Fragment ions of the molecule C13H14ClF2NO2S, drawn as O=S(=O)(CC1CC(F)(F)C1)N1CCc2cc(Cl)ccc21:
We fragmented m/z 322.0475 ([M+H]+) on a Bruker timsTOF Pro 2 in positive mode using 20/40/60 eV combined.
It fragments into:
152.0269 | 1000; 322.0481 | 920; 168.0219 | 507; 215.9891 | 348
117.0579 | 316; 151.0192 | 276; 199.9939 | 218; 125.0160 | 207
302.0418 | 207; 133.0530 | 187; 147.0145 | 126
Collision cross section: 167.2
